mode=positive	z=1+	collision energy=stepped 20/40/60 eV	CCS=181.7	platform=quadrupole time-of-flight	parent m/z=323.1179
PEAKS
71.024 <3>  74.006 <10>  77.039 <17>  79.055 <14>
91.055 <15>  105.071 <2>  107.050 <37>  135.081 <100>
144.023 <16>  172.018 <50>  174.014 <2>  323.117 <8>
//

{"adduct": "[M+H]+", "formula": "C14H18N4O3S", "groups": "amide; thioether; benzene ring", "smiles": "CCOc1cccc(CNC(=O)CSc2n[nH]c(=O)n2C)c1"}
